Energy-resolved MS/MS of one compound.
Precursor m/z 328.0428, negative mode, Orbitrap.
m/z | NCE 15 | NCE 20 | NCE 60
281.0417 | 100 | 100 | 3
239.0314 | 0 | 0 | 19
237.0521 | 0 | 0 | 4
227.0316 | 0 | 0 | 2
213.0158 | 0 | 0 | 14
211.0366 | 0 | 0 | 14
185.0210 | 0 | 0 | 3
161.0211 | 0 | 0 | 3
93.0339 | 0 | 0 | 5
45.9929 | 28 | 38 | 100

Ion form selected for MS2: [M-H]-. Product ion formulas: 239.0314 C12H6F3O2-, 45.9929 NO2-. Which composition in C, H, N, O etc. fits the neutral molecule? C14H10F3NO5. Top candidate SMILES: O=C1CCCC(=O)C1C(=O)c1ccc(C(F)(F)F)cc1[N+](=O)[O-]. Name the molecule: Nitisinone.
